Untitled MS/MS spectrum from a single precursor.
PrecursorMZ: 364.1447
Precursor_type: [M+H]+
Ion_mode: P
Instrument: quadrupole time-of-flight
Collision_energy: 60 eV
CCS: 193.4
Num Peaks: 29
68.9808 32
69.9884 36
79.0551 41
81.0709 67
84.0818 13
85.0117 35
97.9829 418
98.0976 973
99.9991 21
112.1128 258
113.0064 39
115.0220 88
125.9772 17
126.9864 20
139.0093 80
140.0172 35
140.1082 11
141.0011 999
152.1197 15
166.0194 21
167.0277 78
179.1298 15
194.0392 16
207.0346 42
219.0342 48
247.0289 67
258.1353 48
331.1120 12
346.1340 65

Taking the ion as [M+H]+, the neutral mass is 364.1447 - 1.0073 = 363.1374 Da.
Neutral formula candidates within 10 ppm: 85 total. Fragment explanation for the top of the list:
C14H26N3O4PS -2.0 ppm, 100%
C10H20F3N5O6 +2.4 ppm, 98%
C16H21N5O3S +2.5 ppm, 100%
C15H26ClN3O3S -2.5 ppm, 100%
Fragment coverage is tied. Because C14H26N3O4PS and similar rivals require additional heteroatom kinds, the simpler C16H21N5O3S is chosen (+2.5 ppm; RDBE 9).
Explained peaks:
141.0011 C6H5O2S+, loss of C10H17N5O
115.0220 C5H7OS+, loss of C11H15N5O2
112.1128 C7H14N+, loss of C9H8N4O3S
98.0976 C6H12N+, loss of C10H10N4O3S
81.0709 C6H9+, loss of C10H13N5O3S
Conclusion: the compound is COc1csc(C(=O)Nc2ncn(CC(=O)N3CCCCCC3)n2)c1, formula C16H21N5O3S.
